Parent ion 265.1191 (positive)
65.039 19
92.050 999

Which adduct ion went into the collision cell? [M+H]+
Neutral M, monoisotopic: 264.1110
What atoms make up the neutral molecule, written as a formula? C13H16N2O4
Give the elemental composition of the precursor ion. C13H17N2O4+
What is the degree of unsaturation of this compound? 7
Structure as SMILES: COC1(C(=O)O)CCN(C(=O)c2cccc(C)n2)C1
MS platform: Bruker timsTOF Pro 2
Collision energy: 60 eV
Collision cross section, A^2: 158.5
